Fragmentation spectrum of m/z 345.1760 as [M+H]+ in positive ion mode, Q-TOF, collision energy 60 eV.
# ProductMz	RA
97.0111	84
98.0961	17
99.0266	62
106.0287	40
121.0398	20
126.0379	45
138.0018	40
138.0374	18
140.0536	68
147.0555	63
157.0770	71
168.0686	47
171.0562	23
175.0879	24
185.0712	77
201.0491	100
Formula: C18H24N4OS
Precursor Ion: C18H25N4OS+
Fragments: 201.0491 C11H9N2S+; 185.0712 C11H9N2O+; 157.0770 C10H9N2+; 147.0555 C8H7N2O+; 140.0536 C7H10NS+; 126.0379 C6H8NS+; 106.0287 C6H4NO+; 97.0111 C5H5S+
Smiles: Cc1nc(C)c(CCNc2ncccc2C(=O)N2CCCCC2)s1
